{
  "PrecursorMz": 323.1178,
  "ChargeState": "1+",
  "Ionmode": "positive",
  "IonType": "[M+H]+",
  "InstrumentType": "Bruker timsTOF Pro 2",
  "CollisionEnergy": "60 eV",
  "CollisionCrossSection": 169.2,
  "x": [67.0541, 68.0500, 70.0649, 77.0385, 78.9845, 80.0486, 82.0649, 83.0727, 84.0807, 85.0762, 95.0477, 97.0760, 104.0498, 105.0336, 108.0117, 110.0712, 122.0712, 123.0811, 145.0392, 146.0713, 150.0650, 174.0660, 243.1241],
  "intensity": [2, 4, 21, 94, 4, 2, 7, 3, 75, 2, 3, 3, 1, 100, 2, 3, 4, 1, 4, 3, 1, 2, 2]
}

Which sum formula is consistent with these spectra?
C14H18N4O3S
SMILES:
c1(-c2nc(NCC3CCCN3S(C)(=O)=O)no2)ccccc1
Identity:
N-{[(2R)-1-methanesulfonylpyrrolidin-2-yl]methyl}-5-phenyl-1,2,4-oxadiazol-3-amine
